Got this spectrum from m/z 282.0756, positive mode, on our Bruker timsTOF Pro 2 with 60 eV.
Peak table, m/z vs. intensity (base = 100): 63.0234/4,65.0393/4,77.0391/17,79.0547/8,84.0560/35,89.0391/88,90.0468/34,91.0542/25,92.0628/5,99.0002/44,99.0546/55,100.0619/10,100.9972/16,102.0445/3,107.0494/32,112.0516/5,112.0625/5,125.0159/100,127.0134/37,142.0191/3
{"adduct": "[M+H]+", "formula": "C11H12ClN5O2", "smiles": "Cc1cc(Cl)ccc1OCC(=O)Nc1nnn(C)n1", "name": "2-(4-chloro-2-methylphenoxy)-N-(2-methyl-2H-1,2,3,4-tetrazol-5-yl)acetamide"}
